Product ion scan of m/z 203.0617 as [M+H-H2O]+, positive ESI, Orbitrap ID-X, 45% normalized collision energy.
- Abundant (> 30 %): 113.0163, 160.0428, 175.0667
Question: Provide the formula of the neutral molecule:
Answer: C11H9FN2O2
Question: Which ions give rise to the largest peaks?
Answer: 175.0667 C10H8FN2+; 160.0428 C9H5FN2+
Question: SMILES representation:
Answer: Cc1nc2cc(F)cc(C(=O)O)c2nc1C
Question: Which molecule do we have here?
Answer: 7-fluoro-2,3-dimethylquinoxaline-5-carboxylic acid
